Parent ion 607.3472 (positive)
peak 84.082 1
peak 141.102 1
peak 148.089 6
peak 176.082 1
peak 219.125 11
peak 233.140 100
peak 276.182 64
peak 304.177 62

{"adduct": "[2M+H]+", "formula": "C15H21N5O2", "precursor_ion": "C30H43N10O4+", "fragments": "304.177 C15H22N5O2+, 276.182 C14H22N5O+, 233.140 C12H17N4O+", "smiles": "Cc1c(-c2cc(CN3CCCNC(=O)C3C)on2)cnn1C", "name": "4-{[3-(1,5-dimethyl-1H-pyrazol-4-yl)-1,2-oxazol-5-yl]methyl}-3-methyl-1,4-diazepan-2-one", "instrument": "Bruker timsTOF Pro 2", "collision_energy": "40 eV", "ccs": "236.0"}
